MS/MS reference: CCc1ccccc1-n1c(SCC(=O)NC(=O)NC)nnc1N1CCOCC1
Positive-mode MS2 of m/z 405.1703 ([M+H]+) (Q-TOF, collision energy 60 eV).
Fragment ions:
# over 30%
257.1401 [C14H17N4O+]
# 5 to 30%
114.0553 / 128.0503 / 130.0656 / 145.0812 / 204.0598 [C10H10N3S+] / 213.1118 / 242.1171
CCS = 194.4
